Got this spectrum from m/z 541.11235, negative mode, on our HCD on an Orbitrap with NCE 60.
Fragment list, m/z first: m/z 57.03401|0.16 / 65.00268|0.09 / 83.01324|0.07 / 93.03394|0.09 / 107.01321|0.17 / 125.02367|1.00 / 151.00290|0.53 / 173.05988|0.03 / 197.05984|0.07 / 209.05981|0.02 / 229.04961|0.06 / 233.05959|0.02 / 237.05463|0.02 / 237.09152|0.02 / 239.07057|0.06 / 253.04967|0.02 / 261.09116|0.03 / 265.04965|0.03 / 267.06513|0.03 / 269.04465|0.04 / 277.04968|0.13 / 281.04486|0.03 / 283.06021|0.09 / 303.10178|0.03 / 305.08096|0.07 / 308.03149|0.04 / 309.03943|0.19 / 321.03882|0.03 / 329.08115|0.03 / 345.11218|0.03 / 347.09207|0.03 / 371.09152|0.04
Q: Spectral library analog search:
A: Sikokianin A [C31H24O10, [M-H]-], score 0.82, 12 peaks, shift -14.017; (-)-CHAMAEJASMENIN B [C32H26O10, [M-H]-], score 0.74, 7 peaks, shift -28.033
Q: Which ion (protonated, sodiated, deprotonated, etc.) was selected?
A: [M-H]-
Q: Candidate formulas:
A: C25H26Cl2F2N2O5 (+1.7 ppm), C30H22O10 (-3.1 ppm), C28H23N4O4PS (+3.4 ppm), C20H24F5N4O4PS (+3.7 ppm); 358 CHNOPSFCl formulas within 5 ppm
Q: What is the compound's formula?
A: C30H22O10
Q: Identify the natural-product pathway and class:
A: Shikimates and Phenylpropanoids / Flavonoids / Flavanones
Q: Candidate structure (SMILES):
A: O=C1c2c(O)cc(O)cc2OC(c2ccc(O)cc2)C1C1C(=O)c2c(O)cc(O)cc2OC1c1ccc(O)cc1
